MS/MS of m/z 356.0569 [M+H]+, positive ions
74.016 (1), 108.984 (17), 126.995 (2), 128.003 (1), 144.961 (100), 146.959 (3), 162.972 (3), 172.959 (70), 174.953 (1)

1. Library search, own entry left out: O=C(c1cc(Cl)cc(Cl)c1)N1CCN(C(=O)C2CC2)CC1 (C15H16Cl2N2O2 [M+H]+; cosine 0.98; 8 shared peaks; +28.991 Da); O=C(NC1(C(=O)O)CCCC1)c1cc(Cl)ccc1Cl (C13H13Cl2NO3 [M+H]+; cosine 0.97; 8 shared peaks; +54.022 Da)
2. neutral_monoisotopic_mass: 355.0490
3. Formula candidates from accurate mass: C15H15Cl2N3O3 (+1.6 ppm), C8H16F3N3O5S2 (+3.6 ppm), C10H15Cl2F4N3O2 (+5.3 ppm), C9H12F6N3O3P (-6.8 ppm), C19H9N5OS (-8.9 ppm); 129 CHNOPSFCl formulas within 10 ppm
4. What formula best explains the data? C15H15Cl2N3O3
5. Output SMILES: COC1CC(c2nc(C)no2)N(C(=O)c2cc(Cl)cc(Cl)c2)C1
6. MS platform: Bruker timsTOF Pro 2
7. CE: 60 eV
8. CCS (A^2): 180.0
